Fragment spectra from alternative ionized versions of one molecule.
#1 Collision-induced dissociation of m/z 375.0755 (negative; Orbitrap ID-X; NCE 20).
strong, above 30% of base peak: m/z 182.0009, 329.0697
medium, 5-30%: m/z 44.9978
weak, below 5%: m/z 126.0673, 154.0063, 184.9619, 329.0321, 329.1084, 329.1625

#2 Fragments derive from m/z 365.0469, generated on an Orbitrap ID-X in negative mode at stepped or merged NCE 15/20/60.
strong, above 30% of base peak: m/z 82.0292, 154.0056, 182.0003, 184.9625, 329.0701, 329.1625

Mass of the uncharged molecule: 330.0773 from 375.0755 as [M+HCOO]-, 330.0775 from 365.0469 as [M+Cl]-.
formula: C17H15ClN2O3
fragments: from the [M+HCOO]- precursor, 329.0697 C17H14ClN2O3-, 182.0009 C8H5ClNO2-
smiles: CC(NC(=O)Cn1c(=O)oc2ccc(Cl)cc21)c1ccccc1
